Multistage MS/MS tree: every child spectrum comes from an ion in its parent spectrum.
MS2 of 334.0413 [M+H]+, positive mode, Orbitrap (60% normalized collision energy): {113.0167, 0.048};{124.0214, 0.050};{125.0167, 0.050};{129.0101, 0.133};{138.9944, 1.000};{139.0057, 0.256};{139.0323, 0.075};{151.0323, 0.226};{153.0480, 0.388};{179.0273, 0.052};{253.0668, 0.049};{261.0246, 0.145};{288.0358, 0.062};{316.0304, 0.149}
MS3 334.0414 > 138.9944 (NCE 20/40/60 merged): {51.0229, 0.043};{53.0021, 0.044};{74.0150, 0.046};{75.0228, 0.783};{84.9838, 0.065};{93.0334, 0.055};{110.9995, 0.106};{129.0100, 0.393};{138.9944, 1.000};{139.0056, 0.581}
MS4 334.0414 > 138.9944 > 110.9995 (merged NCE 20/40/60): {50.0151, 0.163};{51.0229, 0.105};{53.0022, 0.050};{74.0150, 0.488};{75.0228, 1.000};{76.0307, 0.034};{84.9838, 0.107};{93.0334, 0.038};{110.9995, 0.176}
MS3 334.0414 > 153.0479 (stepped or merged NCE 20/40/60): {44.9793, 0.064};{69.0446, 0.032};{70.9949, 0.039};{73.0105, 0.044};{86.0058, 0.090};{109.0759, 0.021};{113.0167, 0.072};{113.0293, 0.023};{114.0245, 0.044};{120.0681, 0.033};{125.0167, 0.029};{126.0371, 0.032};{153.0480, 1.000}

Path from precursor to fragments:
C15H13ClN3O2S+ -(C8H9N3OS)-> C7H4ClO+ -(CO)-> C6H4Cl+
C15H13ClN3O2S+ -(C8H4ClNO2)-> C7H9N2S+
1. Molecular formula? C15H12ClN3O2S
2. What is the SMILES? Cc1nc2scc(C)n2c(=O)c1NC(=O)c1ccc(Cl)cc1
